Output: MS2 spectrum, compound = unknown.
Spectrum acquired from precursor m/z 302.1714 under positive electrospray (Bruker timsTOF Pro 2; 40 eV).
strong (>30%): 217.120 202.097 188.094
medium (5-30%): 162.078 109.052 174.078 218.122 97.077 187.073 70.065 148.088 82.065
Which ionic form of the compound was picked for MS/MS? [M+H]+. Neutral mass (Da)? 301.1651. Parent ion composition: C14H20N7O+. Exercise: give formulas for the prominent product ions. 217.120 C10H13N6+; 188.094 C9H10N5+; 162.078 C7H8N5+. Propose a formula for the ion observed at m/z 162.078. C7H8N5+. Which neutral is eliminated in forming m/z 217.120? C4H7NO. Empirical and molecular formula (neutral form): C14H19N7O. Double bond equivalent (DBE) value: 9. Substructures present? amide, tertiary amine, aniline nitrogen, piperazine. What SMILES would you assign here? O=C(CN1CCN(c2cncc3ncnn23)CC1)NC1CC1.
